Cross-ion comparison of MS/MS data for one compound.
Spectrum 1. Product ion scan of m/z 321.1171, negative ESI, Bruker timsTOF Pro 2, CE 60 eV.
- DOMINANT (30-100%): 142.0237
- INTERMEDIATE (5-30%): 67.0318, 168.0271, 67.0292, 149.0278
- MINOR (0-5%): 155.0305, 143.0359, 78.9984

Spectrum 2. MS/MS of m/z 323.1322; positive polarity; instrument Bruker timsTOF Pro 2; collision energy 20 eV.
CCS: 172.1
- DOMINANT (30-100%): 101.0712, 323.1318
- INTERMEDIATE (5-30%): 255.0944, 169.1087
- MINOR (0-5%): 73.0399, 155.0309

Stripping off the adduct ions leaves 322.1244 from 321.1171 as [M-H]-, 322.1249 from 323.1322 as [M+H]+.
Formula	C15H16F2N4O2
Fragments	from the [M-H]- precursor, 168.0271 C8H4F2NO-; 67.0292 C3H3N2-
Smiles	O=C(NCCCn1ccnc1)NC1COc2cc(F)cc(F)c21
